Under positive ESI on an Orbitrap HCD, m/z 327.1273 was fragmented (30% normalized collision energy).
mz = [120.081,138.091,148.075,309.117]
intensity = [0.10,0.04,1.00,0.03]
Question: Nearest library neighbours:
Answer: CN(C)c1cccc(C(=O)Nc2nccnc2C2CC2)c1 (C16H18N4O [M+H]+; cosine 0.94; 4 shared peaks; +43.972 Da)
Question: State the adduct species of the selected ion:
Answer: [M+H]+
Question: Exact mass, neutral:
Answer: 326.1201
Question: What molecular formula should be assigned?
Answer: C17H18N4OS
Question: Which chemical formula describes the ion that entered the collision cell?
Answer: C17H19N4OS+
Question: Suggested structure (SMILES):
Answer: Cc1sc(-c2ccn[nH]2)cc1NC(=O)c1cccc(N(C)C)c1
Question: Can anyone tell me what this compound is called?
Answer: 3-(DIMETHYLAMINO)-N-[2-METHYL-5-(1H-PYRAZOL-5-YL)THIOPHEN-3-YL]BENZAMIDE
